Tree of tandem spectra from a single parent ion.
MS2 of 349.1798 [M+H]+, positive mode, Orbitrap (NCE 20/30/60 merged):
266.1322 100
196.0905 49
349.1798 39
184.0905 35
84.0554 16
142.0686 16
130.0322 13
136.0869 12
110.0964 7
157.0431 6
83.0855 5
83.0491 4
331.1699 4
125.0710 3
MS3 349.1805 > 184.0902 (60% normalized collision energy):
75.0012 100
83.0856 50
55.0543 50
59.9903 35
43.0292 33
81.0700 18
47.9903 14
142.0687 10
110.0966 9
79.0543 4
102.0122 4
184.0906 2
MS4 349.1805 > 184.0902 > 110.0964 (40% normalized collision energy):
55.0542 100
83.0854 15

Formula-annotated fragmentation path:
C16H25N6OS+ -(C8H11N3O)-> C8H14N3S+
{"formula": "C16H24N6OS", "smiles": "Cn1ncnc1C1(O)CCN(c2nc(C3CCCCC3)ns2)CC1"}
